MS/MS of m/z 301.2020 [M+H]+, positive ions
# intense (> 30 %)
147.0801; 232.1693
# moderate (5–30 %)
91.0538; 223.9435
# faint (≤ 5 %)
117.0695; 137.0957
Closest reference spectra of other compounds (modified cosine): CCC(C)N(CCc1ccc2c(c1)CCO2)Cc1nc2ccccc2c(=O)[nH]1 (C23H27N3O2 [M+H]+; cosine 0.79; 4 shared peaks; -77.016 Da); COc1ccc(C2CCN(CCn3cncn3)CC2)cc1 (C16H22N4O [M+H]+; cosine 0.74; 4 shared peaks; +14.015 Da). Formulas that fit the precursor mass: C17H32S2 (+0.6 ppm), C17H24N4O (-1.0 ppm), C16H28O5 (+3.5 ppm), C10H21FN10 (+4.2 ppm), C14H25FN4O2 (-4.8 ppm); 7 CHNOPSFCl formulas within 5 ppm. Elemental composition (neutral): C17H24N4O. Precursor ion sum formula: C17H25N4O+. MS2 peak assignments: 232.1693 C15H22NO+, 147.0801 C10H11O+, 91.0538 C7H7+. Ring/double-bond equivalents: 8. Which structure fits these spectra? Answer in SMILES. c1(CCC)ccc(C(=O)NC(Cn2ccnn2)C(C)C)cc1. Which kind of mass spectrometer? Orbitrap ID-X. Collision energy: merged NCE 15/20/60.
